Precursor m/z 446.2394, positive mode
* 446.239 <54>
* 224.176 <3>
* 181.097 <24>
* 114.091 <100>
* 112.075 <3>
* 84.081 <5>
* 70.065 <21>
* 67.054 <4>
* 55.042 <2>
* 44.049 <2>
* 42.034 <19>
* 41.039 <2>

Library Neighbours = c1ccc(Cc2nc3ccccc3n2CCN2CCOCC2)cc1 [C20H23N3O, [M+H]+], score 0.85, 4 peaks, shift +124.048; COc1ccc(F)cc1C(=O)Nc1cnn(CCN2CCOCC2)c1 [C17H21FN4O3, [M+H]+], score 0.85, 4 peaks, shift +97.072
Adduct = [M+H]+
Candidate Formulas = C20H33F2N5O2S (-0.4 ppm), C22H31N5O5 (-0.9 ppm), C28H29F2N3 (-1.9 ppm), C17H31F4N5O4 (+2.0 ppm), C19H40FNO5S2 (-2.4 ppm); 50 CHNOPSFCl formulas within 5 ppm
Formula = C22H31N5O5
Fragments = 224.176 C12H22N3O+; 181.097 C9H13N2O2+; 114.091 C6H12NO+; 84.081 C5H10N+; 70.065 C4H8N+; 67.054 C5H7+; 42.034 C2H4N+
Groups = amide; methoxy; tertiary amine; benzene ring; piperidine; morpholine
Name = 1-[3-(3,4-DIMETHOXYPHENYL)-1,2,4-OXADIAZOL-5-YL]-N-[2-(MORPHOLIN-4-YL)ETHYL]PIPERIDINE-4-CARBOXAMIDE
Smiles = c1(OC)ccc(-c2noc(N3CCC(C(=O)NCCN4CCOCC4)CC3)n2)cc1OC
Instrument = Orbitrap ID-X, MSn scans merged into one pseudo-MS2
Collision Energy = merged NCE 15/20/30/40/60
